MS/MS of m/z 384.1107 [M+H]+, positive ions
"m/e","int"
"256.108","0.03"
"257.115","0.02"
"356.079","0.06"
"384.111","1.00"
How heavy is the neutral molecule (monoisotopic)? 383.1037
What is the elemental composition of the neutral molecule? C20H18ClN3O3
Suggested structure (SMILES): CCOc1ccc(-c2cccc(NC(=O)COc3ccc(Cl)cc3)c2)nn1
Instrument: Orbitrap ID-X
Collision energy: NCE 20
